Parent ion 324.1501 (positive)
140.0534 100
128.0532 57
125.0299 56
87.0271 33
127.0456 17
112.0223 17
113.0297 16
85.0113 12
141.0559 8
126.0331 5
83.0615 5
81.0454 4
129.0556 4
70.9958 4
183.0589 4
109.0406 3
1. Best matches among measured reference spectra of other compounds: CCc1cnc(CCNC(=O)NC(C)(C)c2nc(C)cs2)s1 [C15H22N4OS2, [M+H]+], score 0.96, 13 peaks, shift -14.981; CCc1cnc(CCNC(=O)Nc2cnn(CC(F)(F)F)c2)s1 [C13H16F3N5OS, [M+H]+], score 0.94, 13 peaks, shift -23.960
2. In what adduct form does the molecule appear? [M+H]+
3. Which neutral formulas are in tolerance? C15H27Cl2NO2 (+2.9 ppm), C14H27ClNO3P (+3.5 ppm), C14H21N5O2S (+3.8 ppm), C11H25N5O2S2 (-6.6 ppm), C18H23ClFNO (-7.4 ppm); 36 CHNOPSFCl formulas within 10 ppm
4. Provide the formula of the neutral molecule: C14H21N5O2S
5. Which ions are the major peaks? 140.0534 C7H10NS+; 128.0532 C6H10NS+; 125.0299 C6H7NS+
6. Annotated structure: CCc1cnc(CCNC(=O)Nc2cnn(CCOC)c2)s1
7. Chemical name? 3-[2-(5-ethyl-1,3-thiazol-2-yl)ethyl]-1-[1-(2-methoxyethyl)-1H-pyrazol-4-yl]urea
8. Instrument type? Bruker timsTOF Pro 2
9. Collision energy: 60 eV
